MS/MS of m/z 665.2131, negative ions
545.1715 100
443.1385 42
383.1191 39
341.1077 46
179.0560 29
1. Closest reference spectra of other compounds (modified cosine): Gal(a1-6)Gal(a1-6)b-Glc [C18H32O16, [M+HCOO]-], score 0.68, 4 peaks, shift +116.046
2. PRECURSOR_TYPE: [M-H]-
3. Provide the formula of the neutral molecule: C24H42O21
4. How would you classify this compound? Carbohydrates and carbohydrate conjugates
5. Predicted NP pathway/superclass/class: Carbohydrates > Saccharides
6. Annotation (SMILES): OCC1OC(OCC2OC(OCC3OC(OCC4OC(O)C(O)C(O)C4O)C(O)C(O)C3O)C(O)C(O)C2O)C(O)C(O)C1O
7. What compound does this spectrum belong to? Isomaltotetraose
8. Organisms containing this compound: Lentinula edodes
9. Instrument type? Orbitrap ID-X
10. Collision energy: NCE 20%
